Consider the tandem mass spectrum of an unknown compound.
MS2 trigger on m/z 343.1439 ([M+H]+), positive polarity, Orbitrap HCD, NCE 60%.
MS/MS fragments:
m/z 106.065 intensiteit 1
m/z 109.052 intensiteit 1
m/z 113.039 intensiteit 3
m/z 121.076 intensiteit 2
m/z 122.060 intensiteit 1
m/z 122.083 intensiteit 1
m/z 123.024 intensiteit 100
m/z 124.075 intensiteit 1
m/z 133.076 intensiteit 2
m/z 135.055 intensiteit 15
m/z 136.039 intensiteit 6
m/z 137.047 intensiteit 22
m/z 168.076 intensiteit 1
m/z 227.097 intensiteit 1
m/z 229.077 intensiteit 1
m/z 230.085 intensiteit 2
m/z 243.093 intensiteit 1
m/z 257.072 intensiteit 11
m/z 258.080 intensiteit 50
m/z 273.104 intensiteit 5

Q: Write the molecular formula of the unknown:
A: C19H19FN2O3
Q: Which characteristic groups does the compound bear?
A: amide; lactam; benzene ring; aryl fluoride
Q: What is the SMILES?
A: N(C(=O)c1cccc(F)c1)c1ccc2c(c1)OCC(C)(C)C(=O)N2C
